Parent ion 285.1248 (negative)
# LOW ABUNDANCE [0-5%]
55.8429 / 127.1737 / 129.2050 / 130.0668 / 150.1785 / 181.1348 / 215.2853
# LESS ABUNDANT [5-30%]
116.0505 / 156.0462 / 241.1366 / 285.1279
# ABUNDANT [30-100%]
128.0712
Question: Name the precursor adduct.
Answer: [M-H]-
Question: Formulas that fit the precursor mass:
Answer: C16H18N2O3 (+1.2 ppm), C10H19N6O2P (+4.8 ppm), C15H23ClO3 (-5.2 ppm); 32 CHNOPSFCl formulas within 10 ppm
Question: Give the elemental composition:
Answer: C16H18N2O3
Question: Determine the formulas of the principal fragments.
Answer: 241.1366 C15H17N2O-; 156.0462 C10H6NO-; 130.0668 C9H8N-; 128.0712 C6H10NO2-; 116.0505 C8H6N-
Question: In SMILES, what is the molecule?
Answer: O=C(O)CC1CCCN1C(=O)Cc1c[nH]c2ccccc12
Question: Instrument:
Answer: Bruker timsTOF Pro 2
Question: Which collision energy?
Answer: 20/40/60 eV combined
Question: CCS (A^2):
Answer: 173.8
